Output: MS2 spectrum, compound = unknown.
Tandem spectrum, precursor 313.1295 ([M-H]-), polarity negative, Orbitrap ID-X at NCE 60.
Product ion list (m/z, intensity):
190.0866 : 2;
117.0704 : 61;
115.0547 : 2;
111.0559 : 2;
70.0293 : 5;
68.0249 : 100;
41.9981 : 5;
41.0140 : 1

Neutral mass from [M-H]-: 313.1295 + 1.0073 = 314.1368 Da.
Mass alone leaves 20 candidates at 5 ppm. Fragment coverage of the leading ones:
C10H19N8O2P -0.3 ppm, 100%
C11H19ClN8O -0.8 ppm, 100%
C9H15FN10O2 +1.4 ppm, 100%
C16H18N4O3 -3.5 ppm, 100%
C8H20ClFN8O2 -4.5 ppm, 100%
Result: C16H18N4O3 (-3.5 ppm, RDBE 10). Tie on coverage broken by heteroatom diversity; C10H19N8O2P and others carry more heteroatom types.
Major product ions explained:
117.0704 C9H9-, loss of C7H8N4O3
70.0293 C3H4NO-, loss of C13H13N3O2
68.0249 C2H2N3-, loss of C14H15NO3
41.9981 CNO-, loss of C15H17N3O2; cyanate
Cleavage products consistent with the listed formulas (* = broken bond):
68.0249 *n1ccnn1
With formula C16H18N4O3, the structure that explains the spectrum is O=C(O)C1CN(C(=O)CCn2ccnn2)CC1c1ccccc1.
